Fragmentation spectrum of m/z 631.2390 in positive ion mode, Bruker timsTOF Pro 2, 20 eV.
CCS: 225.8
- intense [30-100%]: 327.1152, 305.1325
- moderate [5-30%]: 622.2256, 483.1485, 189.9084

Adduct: [2M+Na]+
Neutral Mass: 304.1245
Formula: C16H20N2O2S
